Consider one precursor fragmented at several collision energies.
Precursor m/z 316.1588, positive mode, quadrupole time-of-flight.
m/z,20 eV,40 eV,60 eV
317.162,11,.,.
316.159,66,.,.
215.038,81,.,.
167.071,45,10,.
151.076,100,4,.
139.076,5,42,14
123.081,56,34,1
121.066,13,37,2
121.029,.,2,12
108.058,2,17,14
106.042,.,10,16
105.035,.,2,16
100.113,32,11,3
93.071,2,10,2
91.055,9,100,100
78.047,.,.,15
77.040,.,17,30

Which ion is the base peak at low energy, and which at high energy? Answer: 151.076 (C9H11O2+) and 91.055 (C7H7+), respectively.
ADDUCT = [M+H]+
FRAGMENTS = 215.038 C9H11O4S+; 151.076 C9H11O2+; 139.076 C8H11O2+; 123.081 C8H11O+; 121.066 C8H9O+; 108.058 C7H8O+; 106.042 C7H6O+; 105.035 C7H5O+
FORMULA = C15H25NO4S
SMILES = CCCN(CCC)S(=O)(=O)c1cc(OC)c(C)cc1OC
